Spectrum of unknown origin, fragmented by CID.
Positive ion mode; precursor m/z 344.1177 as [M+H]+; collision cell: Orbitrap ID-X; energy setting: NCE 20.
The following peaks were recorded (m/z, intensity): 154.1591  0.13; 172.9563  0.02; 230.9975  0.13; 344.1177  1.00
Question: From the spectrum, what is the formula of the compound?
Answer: C17H23Cl2NO2
Question: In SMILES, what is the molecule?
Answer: CC(CN1C(C)CCCC1C)OC(=O)c1ccc(Cl)cc1Cl
Question: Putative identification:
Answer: 1-(2,6-dimethylpiperidin-1-yl)propan-2-yl 2,4-dichlorobenzoate
